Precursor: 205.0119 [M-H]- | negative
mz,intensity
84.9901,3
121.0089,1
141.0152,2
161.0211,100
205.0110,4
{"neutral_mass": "206.0191", "candidate_formulas": "C8H5F3O3 (+0.5 ppm), C14H6S (+0.8 ppm), C5H10Cl2F2N2 (+1.3 ppm), C6H2N6O3 (+1.6 ppm), C6H10N2O2S2 (+3.9 ppm); 6 CHNOPSFCl formulas within 5 ppm", "formula": "C8H5F3O3", "rdbe": "5", "groups": "carboxylic acid; phenol; benzene ring; trifluoromethyl", "smiles": "O=C(O)c1cc(O)cc(C(F)(F)F)c1", "instrument": "Orbitrap ID-X", "collision_energy": "30% (normalized)"}
